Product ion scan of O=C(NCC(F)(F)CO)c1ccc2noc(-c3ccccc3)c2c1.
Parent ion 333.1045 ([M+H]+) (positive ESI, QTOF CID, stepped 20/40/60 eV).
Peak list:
+, 0-5%:
165.058; 221.048
++, 5-30%:
140.052; 196.075; 333.105
+++, 30-100%:
139.055; 166.066; 194.060; 222.055
CCS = 179.4
